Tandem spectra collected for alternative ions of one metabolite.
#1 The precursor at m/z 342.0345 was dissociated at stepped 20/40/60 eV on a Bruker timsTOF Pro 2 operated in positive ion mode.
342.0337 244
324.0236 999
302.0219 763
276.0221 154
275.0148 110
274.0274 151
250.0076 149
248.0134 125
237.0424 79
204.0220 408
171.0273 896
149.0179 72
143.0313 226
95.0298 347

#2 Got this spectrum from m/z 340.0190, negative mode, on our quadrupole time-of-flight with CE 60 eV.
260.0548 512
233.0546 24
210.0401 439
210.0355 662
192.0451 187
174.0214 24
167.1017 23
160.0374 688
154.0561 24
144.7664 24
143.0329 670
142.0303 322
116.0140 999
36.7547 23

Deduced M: 341.0272 from 342.0345 as [M+H]+, 341.0263 from 340.0190 as [M-H]-.
Formula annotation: C15H10ClF2NO4. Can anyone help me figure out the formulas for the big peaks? from the [M-H]- precursor, 260.0548 C14H8F2NO2-, 192.0451 C13H6NO-, 143.0329 C7H5F2O-, 116.0140 C7H2NO-. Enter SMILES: c1ccc(C(=O)Nc2ccc(Cl)c(C(=O)O)c2)cc1OC(F)F. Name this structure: 2-chloro-5-[3-(difluoromethoxy)benzamido]benzoic acid.
